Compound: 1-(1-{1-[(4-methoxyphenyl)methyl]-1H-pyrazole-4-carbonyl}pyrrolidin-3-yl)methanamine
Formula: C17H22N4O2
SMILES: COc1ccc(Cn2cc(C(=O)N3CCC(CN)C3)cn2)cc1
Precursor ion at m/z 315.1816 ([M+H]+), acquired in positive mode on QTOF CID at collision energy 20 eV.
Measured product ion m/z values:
121.065	100	C8H9O+
315.182	78	C17H23N4O2+
215.082	76	C12H11N2O2+
127.087	8	C6H11N2O+
228.113	4	C13H14N3O+
